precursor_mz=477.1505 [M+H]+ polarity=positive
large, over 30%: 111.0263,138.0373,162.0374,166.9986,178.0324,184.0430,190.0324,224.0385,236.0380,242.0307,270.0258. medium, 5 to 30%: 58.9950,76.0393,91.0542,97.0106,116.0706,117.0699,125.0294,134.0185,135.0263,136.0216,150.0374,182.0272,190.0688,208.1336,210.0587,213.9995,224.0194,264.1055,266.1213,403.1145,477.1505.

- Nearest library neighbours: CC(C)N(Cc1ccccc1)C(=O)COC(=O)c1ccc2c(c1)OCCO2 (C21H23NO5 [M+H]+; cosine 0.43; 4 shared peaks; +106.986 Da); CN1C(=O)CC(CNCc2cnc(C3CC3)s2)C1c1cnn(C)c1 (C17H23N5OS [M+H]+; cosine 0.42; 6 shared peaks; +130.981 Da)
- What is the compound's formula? C23H28N2O5S2
- Interpreted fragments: 270.0258 C11H12NO3S2+, 178.0324 C9H8NOS+, 166.9986 C8H7S2+
- How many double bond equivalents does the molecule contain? 11
- Class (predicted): Amino acids, peptides, and analogues
- Structure, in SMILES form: CCOC(=O)C(CCc1ccccc1)NC1CSC(c2cccs2)CN(CC(=O)O)C1=O
- Best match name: Temocapril
- Instrument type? Orbitrap ID-X
- CE: stepped or merged NCE 20/30/60
